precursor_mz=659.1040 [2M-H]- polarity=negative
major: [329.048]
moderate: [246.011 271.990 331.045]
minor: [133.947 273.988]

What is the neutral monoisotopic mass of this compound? 330.0553. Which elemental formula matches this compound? C12H15ClN4O3S. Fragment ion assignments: 329.048 C12H14ClN4O3S-, 271.990 C9H7ClN3O3S-, 246.011 C8H9ClN3O2S-. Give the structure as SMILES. O=C(NC1CC1)NC1CCN(C(=O)c2snc(O)c2Cl)C1. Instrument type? Bruker timsTOF Pro 2. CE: 20/40/60 eV combined. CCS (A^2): 242.8.
